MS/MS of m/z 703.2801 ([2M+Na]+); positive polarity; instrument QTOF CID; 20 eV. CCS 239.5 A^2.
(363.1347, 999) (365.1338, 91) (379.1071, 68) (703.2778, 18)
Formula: C16H24N2O4S
Rdbe: 6
